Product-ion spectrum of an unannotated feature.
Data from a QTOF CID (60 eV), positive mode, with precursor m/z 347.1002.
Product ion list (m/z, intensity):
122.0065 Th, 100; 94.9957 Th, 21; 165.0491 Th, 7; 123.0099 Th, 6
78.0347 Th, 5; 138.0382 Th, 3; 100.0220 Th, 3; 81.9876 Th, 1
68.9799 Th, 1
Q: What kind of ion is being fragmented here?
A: [M+H]+
Q: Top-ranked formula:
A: C16H18N4OS2
Q: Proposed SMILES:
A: CC(=O)NC1(c2nc(C)cs2)CCN(Cc2ccc(C#N)s2)C1
Q: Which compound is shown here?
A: N-{1-[(5-cyanothiophen-2-yl)methyl]-3-(4-methyl-1,3-thiazol-2-yl)pyrrolidin-3-yl}acetamide
